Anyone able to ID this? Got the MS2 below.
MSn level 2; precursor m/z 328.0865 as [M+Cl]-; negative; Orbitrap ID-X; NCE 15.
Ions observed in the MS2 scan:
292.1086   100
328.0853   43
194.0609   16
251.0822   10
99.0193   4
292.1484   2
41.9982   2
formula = C14H16FN3O3
smiles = Cc1nocc1NC(=O)NCC(C)(O)c1ccc(F)cc1
